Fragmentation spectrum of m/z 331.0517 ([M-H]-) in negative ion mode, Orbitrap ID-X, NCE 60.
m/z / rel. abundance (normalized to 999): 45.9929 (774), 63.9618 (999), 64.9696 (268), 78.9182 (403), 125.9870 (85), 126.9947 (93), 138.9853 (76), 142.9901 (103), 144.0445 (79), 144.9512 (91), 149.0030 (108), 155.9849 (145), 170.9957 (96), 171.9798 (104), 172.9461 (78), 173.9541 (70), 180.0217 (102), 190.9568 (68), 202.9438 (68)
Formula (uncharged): C13H17ClN2O4S. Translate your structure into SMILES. C1(C)CCC(NS(=O)(=O)c2ccc(Cl)c([N+](=O)[O-])c2)CC1.
